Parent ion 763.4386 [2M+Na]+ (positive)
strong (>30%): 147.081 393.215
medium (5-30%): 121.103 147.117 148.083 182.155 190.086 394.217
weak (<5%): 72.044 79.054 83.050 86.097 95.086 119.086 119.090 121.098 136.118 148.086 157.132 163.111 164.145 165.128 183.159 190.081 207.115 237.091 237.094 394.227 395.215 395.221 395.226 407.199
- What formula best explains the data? C22H30N2O3
- SMILES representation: O=C(NCCc1ccc2c(c1)CCO2)N1CC2(CCC2)C1C1CCOCC1
- MS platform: Bruker timsTOF Pro 2
- Collision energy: 60 eV
- Collision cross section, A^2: 270.5
